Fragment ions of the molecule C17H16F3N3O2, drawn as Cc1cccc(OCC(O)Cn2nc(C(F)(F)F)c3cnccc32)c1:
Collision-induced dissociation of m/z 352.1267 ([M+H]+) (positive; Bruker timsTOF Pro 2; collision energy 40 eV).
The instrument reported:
ABUNDANT (over 30%): 188.0440 [C7H5F3N3+], 200.0442 [C8H5F3N3+], 201.0516 | LESS ABUNDANT (5 to 30%): 132.0564, 168.0374, 181.0453, 228.0751 [C10H9F3N3+], 244.0701 [C10H9F3N3O+], 352.1285 [C17H17F3N3O2+] | LOW ABUNDANCE (up to 5%): 91.0554, 119.0863, 121.0658, 140.0316, 147.0813, 160.0376, 176.0825
